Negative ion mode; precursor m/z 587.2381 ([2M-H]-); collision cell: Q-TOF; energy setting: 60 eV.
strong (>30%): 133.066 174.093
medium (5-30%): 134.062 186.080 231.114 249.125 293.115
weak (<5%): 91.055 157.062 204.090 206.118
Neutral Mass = 294.1216
Formula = C14H18N2O5
Precursor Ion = C28H35N4O10-
Smiles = COCC(C)(NC(=O)c1ccc(C)c(C(=O)O)c1)C(N)=O
